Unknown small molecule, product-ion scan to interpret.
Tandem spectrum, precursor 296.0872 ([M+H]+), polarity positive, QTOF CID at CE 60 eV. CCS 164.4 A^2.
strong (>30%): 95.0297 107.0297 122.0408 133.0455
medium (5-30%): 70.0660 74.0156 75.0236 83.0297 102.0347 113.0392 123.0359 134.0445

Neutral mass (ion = [M+H]+): 296.0872 - 1.0073 = 295.0799 Da.
Mass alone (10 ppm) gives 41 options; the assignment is C13H14FN3O2S, error +2.9 ppm, RDBE 8.
Annotated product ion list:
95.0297 C6H4F+, loss of C7H11N3O2S
70.0660 C4H8N+, loss of C9H7FN2O2S; pyrrolinium (proline/pyrrolidine immonium)
Record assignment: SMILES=O=S(=O)(c1cnn(-c2ccccc2F)c1)N1CCCC1; formula=C13H14FN3O2S
Similar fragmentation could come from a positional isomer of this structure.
